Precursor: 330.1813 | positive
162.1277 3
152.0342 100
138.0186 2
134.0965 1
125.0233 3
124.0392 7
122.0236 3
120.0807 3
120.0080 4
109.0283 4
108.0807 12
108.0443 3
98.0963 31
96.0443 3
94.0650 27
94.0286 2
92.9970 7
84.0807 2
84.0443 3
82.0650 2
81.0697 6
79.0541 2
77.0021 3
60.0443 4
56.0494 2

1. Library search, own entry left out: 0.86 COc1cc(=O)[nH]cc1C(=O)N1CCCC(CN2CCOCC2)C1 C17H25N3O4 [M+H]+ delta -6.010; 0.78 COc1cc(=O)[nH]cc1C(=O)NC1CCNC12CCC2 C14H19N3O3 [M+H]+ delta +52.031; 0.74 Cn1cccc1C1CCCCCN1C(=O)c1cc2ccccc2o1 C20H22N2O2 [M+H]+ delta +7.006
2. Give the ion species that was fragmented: [M+H]+
3. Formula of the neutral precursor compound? C18H23N3O3
4. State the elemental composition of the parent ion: C18H24N3O3+
5. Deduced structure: COc1cc(=O)[nH]cc1C(=O)N1CCCCCC1c1cccn1C
6. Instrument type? Orbitrap ID-X
7. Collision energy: NCE 60%
